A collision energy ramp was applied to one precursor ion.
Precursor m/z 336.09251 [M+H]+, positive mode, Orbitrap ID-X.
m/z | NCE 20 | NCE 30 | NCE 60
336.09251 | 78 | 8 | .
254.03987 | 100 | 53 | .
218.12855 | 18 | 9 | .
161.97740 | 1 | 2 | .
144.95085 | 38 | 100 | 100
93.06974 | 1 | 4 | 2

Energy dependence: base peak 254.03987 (C12H13ClNOS+) at low CE -> 144.95085 (C5H2ClOS+) at high CE.
Q: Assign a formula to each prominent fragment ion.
254.03987 C12H13ClNOS+; 218.12855 C12H16N3O+; 144.95085 C5H2ClOS+
State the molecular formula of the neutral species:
C16H18ClN3OS
Annotation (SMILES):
Cc1cnn(C2CC3CCC(C2)N3C(=O)c2ccc(Cl)s2)c1
